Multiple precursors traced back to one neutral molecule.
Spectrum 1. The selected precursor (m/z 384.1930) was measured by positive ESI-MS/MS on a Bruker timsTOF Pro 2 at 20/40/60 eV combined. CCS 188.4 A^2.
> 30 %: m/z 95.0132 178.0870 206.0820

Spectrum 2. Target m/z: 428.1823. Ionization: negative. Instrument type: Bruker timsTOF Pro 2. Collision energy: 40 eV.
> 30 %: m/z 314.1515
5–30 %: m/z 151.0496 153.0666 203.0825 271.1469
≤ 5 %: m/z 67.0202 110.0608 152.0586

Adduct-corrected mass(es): 383.1857 from 384.1930 as [M+H]+, 383.1841 from 428.1823 as [M+HCOO]-.
Anyone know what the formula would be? C21H25N3O4. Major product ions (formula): from the [M+H]+ precursor, 206.0820 C11H12NO3+; 178.0870 C10H12NO2+; 95.0132 C5H3O2+. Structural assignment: CCNC(=O)c1cccc(CNC(=O)C2CCCCN2C(=O)c2ccco2)c1.
